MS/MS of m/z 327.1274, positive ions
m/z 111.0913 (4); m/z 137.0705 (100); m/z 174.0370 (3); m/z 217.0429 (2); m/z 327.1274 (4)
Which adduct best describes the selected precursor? [M+H]+
Formula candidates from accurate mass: C17H18N4OS (0.0 ppm), C12H13F3N8 (-4.3 ppm), C19H19ClN2O (+4.7 ppm), C14H24F2O2S2 (+4.7 ppm); 25 CHNOPSFCl formulas within 5 ppm
Composition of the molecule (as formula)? C17H18N4OS
Main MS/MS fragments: 174.0370 C10H8NS+; 137.0705 C7H9N2O+; 111.0913 C6H11N2+
Which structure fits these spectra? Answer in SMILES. Cc1nn(C)c(C)c1C(=O)NCc1cncc(-c2cccs2)c1
Which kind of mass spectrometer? Orbitrap ID-X
CE: NCE 45%
